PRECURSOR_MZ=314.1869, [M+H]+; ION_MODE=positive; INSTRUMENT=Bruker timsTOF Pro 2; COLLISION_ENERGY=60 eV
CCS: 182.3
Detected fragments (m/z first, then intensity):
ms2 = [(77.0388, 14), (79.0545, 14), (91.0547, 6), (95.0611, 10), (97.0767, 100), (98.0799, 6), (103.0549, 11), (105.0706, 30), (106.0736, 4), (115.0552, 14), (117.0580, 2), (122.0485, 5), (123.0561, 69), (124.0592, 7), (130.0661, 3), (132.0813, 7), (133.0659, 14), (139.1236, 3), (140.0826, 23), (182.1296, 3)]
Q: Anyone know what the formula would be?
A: C18H23N3O2
Q: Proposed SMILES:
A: CCCn1nc(C)c(C(=O)NC2c3ccccc3CC2O)c1C
